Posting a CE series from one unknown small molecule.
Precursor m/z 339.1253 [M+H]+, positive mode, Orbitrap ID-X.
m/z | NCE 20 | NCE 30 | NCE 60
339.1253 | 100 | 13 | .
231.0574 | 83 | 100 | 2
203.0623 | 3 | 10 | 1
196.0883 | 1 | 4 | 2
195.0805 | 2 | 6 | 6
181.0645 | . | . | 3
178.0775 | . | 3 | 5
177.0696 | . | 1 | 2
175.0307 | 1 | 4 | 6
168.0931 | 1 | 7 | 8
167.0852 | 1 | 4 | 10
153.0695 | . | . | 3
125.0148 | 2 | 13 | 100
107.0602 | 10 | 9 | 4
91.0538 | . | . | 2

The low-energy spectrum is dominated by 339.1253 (C20H20ClN2O+), the high-energy spectrum by 125.0148 (C7H6Cl+).
Q: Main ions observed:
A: 231.0574 C14H12ClO+; 203.0623 C13H12Cl+; 125.0148 C7H6Cl+
Q: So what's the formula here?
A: C20H19ClN2O
Q: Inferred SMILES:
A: Clc1ccc(COc2cccc(CNCc3ccccn3)c2)cc1
Q: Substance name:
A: N-{3-[(4-chlorobenzyl)oxy]benzyl}-N-(2-pyridinylmethyl)amine
